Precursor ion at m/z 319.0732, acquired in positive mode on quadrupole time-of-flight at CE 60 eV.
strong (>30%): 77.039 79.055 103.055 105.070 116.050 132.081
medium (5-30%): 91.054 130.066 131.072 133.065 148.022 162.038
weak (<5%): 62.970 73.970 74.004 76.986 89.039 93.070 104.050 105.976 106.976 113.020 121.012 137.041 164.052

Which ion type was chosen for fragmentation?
[M+H]+
Formula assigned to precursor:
C13H14F3N2O2S+
Mass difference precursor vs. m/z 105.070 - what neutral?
C5H5F3N2O2S
Structurally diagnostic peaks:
77.039 = phenyl
What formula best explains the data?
C13H13F3N2O2S
Total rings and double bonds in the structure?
7
Which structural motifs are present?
alcohol; thioether; benzene ring; trifluoromethyl
State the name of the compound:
3-{[5-(3,4-dimethylphenyl)-1,3,4-oxadiazol-2-yl]sulfanyl}-1,1,1-trifluoropropan-2-ol
Enter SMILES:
c1cc(-c2nnc(SCC(O)C(F)(F)F)o2)cc(C)c1C
